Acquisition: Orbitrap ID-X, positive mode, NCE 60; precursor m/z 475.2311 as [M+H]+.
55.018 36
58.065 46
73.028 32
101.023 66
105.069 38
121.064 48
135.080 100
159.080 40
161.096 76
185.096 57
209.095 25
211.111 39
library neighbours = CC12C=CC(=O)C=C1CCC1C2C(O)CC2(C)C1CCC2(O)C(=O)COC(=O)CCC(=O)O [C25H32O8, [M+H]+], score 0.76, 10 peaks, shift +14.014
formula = C26H34O8
fragments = 161.096 C11H13O+; 135.080 C9H11O+; 101.023 C4H5O3+
name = Methylprednisolone hemisuccinate
smiles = CC1CC2C(C(O)CC3(C)C2CCC3(O)C(=O)COC(=O)CCC(=O)O)C2(C)C=CC(=O)C=C12
